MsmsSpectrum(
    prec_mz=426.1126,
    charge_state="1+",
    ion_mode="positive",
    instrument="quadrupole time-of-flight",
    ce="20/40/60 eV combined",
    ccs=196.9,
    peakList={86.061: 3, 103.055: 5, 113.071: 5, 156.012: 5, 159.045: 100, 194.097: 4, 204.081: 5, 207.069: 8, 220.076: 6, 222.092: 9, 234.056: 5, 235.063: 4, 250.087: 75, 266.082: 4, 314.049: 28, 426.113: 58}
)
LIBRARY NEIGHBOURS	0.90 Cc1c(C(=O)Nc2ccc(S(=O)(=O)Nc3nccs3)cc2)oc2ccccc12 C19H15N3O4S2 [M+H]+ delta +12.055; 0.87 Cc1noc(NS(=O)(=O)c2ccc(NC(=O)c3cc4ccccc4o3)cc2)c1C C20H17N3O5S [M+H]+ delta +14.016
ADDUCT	[M+H]+
FORMULA	C21H19N3O5S
FRAGMENTS	314.049 C16H12NO4S+, 250.087 C16H12NO2+, 159.045 C10H7O2+
SMILES	c1(NC(=O)c2oc3ccccc3c2C)ccc(S(=O)(=O)Nc2onc(C)c2C)cc1
